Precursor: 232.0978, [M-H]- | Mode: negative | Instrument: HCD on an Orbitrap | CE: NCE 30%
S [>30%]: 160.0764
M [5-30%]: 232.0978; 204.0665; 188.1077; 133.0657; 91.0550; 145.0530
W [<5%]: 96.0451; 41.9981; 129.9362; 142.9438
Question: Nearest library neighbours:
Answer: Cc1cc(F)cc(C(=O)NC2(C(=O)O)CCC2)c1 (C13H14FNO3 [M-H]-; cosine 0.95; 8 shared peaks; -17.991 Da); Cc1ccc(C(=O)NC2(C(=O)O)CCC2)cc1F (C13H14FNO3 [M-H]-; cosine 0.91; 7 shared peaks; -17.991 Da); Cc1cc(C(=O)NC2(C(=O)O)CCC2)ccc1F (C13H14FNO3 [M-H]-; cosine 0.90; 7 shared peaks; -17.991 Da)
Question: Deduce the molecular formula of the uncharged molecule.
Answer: C13H15NO3
Question: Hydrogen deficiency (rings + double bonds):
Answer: 7
Question: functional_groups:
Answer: carboxylic acid, amide, benzene ring
Question: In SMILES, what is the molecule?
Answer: Cc1cccc(C(=O)NC2(C(=O)O)CCC2)c1
